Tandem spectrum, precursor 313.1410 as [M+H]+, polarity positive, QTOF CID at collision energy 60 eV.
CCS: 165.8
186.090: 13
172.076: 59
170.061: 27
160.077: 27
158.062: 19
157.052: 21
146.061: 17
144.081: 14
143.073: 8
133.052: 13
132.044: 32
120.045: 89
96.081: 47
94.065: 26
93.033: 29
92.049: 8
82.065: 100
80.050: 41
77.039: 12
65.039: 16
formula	C15H16N6O2
smiles	O=C(Cn1cnnn1)N1CCC(c2nc3ccccc3o2)CC1
